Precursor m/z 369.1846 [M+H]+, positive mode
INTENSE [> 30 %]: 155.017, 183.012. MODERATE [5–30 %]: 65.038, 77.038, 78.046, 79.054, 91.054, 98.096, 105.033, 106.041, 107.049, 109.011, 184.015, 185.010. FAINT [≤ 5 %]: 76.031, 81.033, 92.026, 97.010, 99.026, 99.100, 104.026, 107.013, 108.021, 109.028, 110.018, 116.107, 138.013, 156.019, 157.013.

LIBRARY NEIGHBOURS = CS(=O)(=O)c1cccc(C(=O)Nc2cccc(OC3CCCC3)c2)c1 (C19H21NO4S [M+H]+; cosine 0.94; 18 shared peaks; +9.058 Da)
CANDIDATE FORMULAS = C18H28N2O4S (+0.9 ppm), C15H27ClF2N4O2 (-4.7 ppm), C10H24F4N6O4 (-6.0 ppm), C14H30ClN4O3P (+7.9 ppm); 64 CHNOPSFCl formulas within 10 ppm
FORMULA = C18H28N2O4S
DIAGNOSTIC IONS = 105.033 = benzoyl; 77.038 = phenyl
RDBE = 6
SMILES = O=S(C)(=O)c1cccc(C(=O)NCC(C)(C)N2CC(C)OC(C)C2)c1
INSTRUMENT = Bruker timsTOF Pro 2
COLLISION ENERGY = 60 eV
CCS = 197.9
